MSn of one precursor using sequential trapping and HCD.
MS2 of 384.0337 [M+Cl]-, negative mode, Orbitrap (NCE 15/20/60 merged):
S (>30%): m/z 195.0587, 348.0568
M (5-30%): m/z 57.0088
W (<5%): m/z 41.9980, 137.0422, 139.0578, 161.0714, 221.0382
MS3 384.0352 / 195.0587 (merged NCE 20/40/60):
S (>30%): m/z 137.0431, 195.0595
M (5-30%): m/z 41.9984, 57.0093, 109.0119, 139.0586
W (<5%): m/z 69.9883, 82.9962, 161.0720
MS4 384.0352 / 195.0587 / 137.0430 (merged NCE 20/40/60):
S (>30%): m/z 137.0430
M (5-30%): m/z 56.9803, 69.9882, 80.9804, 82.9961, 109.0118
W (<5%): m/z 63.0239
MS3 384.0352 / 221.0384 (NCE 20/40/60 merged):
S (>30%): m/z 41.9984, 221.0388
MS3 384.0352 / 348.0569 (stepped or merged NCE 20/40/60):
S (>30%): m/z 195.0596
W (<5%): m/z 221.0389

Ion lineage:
C16H16Cl2N3O2S-, minus C6H7Cl2N gives C10H9N2O2S-
C16H16Cl2N3O2S-, minus ClH gives C16H15ClN3O2S-
Which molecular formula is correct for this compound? C16H16ClN3O2S
Compound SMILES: O=C(NNC(=O)c1csc2c1CCCC2)Nc1cccc(Cl)c1
What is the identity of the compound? N-(3-chlorophenyl)-2-(4,5,6,7-tetrahydro-1-benzothien-3-ylcarbonyl)hydrazinecarboxamide
